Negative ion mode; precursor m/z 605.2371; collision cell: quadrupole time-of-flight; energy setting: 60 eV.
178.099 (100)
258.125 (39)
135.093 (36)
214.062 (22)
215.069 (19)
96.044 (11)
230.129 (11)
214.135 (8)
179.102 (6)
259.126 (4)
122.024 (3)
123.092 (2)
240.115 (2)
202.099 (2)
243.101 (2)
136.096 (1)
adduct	[2M-H]-
formula	C15H17N3O4
fragments	258.125 C14H16N3O2-, 230.129 C13H16N3O-, 214.135 C13H16N3-, 214.062 C11H8N3O2-, 178.099 C9H12N3O-, 135.093 C8H11N2-, 122.024 C6H4NO2-, 96.044 C5H6NO-
smiles	Cc1ncc(C(=O)NCc2ccc(C(=O)O)o2)c(C(C)C)n1
name	5-({[2-methyl-4-(propan-2-yl)pyrimidin-5-yl]formamido}methyl)furan-2-carboxylic acid
